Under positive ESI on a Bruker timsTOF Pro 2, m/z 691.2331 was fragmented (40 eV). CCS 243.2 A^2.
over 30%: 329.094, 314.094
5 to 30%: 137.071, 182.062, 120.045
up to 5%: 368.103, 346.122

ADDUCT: [2M+H]+
FORMULA: C17H16FN3O4
SMILES: COC(=O)c1ccc(F)c(NCC(=O)Nc2ccc(C(N)=O)cc2)c1
